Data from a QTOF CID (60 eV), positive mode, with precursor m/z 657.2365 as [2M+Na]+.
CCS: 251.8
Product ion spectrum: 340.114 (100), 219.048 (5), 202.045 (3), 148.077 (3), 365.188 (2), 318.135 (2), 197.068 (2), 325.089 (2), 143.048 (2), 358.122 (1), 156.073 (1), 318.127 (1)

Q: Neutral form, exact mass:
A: 317.1239
Q: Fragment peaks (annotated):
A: 202.045 C7H8F3NNaO+
Q: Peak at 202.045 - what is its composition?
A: C7H8F3NNaO+
Q: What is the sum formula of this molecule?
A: C15H18F3NO3
Q: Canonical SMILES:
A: Cc1cccc(C)c1OCC(=O)N1CCC(O)(C(F)(F)F)C1
